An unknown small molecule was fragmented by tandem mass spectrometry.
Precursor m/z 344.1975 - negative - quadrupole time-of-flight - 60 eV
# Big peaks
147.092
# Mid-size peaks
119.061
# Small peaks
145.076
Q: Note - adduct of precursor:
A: [M+HCOO]-
Q: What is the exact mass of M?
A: 299.1998
Q: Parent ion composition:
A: C19H26N3O3-
Q: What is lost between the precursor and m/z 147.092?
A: C10H15NO3
Q: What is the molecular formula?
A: C18H25N3O
Q: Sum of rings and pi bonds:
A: 8
Q: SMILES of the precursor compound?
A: CC12CCCCC1CN2C(=O)Nc1cnc2c(c1)CCCC2
